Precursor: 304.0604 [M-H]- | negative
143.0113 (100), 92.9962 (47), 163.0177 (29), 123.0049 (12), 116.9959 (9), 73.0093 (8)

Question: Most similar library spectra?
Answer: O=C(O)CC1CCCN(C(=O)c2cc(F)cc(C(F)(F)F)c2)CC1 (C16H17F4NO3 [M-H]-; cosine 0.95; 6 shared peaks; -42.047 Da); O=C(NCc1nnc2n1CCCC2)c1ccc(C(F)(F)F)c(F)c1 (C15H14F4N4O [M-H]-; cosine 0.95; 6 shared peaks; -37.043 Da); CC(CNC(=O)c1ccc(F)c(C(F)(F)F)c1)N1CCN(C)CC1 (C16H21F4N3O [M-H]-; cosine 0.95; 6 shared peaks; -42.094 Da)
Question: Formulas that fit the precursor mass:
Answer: C13H11F4NO3 (+0.6 ppm), C19H12FNS (+0.7 ppm), C19H9F2NO (+8.1 ppm); 57 CHNOPSFCl formulas within 10 ppm
Question: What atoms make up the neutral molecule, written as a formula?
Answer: C13H11F4NO3
Question: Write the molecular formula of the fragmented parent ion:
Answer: C13H10F4NO3-
Question: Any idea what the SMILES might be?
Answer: O=C(O)C1CCN(C(=O)c2cc(F)cc(C(F)(F)F)c2)C1
Question: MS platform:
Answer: Bruker timsTOF Pro 2
Question: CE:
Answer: 60 eV
Question: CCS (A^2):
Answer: 165.2
